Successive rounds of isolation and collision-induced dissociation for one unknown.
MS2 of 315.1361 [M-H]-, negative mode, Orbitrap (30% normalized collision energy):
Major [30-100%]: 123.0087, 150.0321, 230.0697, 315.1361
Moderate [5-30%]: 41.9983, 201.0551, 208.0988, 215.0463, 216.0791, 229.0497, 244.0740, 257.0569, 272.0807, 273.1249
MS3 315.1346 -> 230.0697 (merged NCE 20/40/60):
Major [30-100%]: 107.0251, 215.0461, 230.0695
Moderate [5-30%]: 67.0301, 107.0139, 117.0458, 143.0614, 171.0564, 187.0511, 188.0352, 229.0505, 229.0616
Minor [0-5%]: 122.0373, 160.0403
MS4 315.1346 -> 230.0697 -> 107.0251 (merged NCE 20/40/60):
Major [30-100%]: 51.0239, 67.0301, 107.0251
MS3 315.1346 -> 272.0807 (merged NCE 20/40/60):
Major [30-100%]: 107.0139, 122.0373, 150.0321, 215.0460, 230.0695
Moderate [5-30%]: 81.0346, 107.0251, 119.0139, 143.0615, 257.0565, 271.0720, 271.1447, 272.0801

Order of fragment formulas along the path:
C17H19N2O4- -(C5H9O)-> C12H10N2O3- -(C7H7O2)-> C5H3N2O-
C17H19N2O4- -(C3H7)-> C14H12N2O4-
{"formula": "C17H20N2O4", "smiles": "COc1cc(C(=O)NN=Cc2ccc(C)o2)ccc1OC(C)C", "name": "4-isopropoxy-3-methoxy-N'-[(5-methyl-2-furyl)methylene]benzohydrazide"}
